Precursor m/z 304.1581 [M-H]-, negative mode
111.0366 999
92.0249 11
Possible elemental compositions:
C15H20FN5O (+0.6 ppm), C15H28FNS2 (+2.2 ppm), C18H19N5 (+4.4 ppm), C14H25ClFN3O (-5.4 ppm), C16H29Cl2N (-7.6 ppm); 17 CHNOPSFCl formulas within 10 ppm
Chemical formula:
C15H20FN5O
Key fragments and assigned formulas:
111.0366 C5H4FN2-
Proposed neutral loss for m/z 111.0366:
C10H15N3O
Compound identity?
3-[(3,5-diethyl-1-methyl-1H-pyrazol-4-yl)methyl]-1-(3-fluoropyridin-4-yl)urea
Putative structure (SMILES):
CCc1nn(C)c(CC)c1CNC(=O)Nc1ccncc1F
Which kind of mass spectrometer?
Bruker timsTOF Pro 2
Collision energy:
40 eV
CCS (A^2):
176.9
